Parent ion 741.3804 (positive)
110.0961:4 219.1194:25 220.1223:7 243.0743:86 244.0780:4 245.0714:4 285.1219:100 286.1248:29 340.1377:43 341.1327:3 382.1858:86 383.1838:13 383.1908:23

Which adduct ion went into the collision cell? [2M+Na]+
What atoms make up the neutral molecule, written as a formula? C18H25N5O3
What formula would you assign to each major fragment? 382.1858 C18H25N5NaO3+; 285.1219 C14H18N2NaO3+; 243.0743 C11H12N2NaO3+
What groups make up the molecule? amide, alcohol, pyridine, piperidine
Tentative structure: n1(C)cnnc1CC1(O)CCCN(C(=O)c2cccnc2OC(C)C)C1
Putative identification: 3-[(4-methyl-4H-1,2,4-triazol-3-yl)methyl]-1-[2-(propan-2-yloxy)pyridine-3-carbonyl]piperidin-3-ol
MS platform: Bruker timsTOF Pro 2
Which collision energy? 60 eV
CCS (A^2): 263.8
